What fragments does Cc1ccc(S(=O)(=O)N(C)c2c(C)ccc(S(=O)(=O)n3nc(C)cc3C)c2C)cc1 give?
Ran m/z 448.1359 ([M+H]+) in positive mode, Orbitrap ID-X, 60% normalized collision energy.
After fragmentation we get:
strong (>30%): 139.0212 [C7H7OS+]
medium (5-30%): 121.0885 132.0807 [C9H10N+] 111.0261 [C6H7S+] 67.0540 133.0886 [C9H11N+] 150.0914 95.0489 117.0572
weak (<5%): 118.0650 108.0806 91.0541 [C7H7+] 106.0650 79.0210 147.0679 120.0807
